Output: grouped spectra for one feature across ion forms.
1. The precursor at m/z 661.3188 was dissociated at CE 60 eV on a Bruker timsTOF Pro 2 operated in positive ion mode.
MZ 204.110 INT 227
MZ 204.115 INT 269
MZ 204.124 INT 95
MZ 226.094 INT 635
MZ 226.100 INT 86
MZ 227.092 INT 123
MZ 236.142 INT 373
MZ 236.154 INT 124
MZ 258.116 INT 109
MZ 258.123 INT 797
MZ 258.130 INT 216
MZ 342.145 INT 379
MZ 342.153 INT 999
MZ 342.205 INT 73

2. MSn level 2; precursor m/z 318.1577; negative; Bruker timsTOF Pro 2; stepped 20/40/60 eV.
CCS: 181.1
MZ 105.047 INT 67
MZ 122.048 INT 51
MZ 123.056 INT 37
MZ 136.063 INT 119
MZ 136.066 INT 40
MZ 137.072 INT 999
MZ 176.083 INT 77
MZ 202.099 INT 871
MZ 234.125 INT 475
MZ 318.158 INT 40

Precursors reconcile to 319.1648 from 661.3188 as [2M+Na]+, 319.1650 from 318.1577 as [M-H]-.
Neutral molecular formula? C15H21N5O3
Which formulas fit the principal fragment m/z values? from the [M-H]- precursor, 234.125 C12H16N3O2-; 202.099 C11H12N3O-; 176.083 C9H10N3O-; 137.072 C7H9N2O-; 105.047 C6H5N2-
Structure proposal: CCc1cc(O)nc(CN2CC(OC)CC2c2nc(C)no2)n1
